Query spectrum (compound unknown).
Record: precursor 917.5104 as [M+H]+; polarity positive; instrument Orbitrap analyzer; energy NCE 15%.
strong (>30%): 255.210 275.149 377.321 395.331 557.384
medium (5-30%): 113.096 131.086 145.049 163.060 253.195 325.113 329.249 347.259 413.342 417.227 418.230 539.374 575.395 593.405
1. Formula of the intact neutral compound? C46H76O18
2. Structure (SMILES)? CC(C)=C(C)CC(OC1OC(CO)C(O)C(O)C1O)C(C)C1CCC2C3CC=C4CC(OC5OC(COC6OC(CO)C(O)C(O)C6O)C(O)C(O)C5O)CC(O)C4(C)C3CCC12C
3. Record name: challenge-130
